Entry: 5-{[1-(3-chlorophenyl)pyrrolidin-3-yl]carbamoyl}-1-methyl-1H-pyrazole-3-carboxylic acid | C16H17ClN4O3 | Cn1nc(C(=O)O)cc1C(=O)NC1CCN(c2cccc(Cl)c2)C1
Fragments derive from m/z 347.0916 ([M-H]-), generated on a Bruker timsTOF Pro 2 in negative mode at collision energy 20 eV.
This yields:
{"ions": {"81.046": 2, "97.041": 4, "110.013": 3, "125.035": 55, "276.091": 26, "303.103": 31, "347.093": 100}}
Ion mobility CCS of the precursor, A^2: 186.6
